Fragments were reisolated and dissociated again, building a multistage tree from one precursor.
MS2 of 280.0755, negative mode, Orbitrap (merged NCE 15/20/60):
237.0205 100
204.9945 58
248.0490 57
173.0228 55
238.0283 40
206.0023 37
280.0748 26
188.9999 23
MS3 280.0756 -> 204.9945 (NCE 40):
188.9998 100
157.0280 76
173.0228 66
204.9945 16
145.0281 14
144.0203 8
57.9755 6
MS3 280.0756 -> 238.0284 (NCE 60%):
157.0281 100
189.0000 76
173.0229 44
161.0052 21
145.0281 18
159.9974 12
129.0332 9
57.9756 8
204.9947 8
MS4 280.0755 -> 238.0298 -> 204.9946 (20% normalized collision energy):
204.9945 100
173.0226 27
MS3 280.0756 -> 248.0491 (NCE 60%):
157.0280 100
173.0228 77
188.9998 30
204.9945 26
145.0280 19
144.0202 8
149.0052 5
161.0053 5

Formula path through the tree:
C12H14N3O3S- -(C4H11O)-> C8H3N3O2S-
C12H14N3O3S- -(C3H6)-> C9H8N3O3S- -(CH5O)-> C8H3N3O2S-
C12H14N3O3S- -(CH4O)-> C11H10N3O2S-
1. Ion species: [M-H]-
2. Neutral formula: C12H15N3O3S
3. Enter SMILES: CCC[S+]([O-])c1ccc2nc(NC(=O)OC)[nH]c2c1
4. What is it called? Ricobendazole
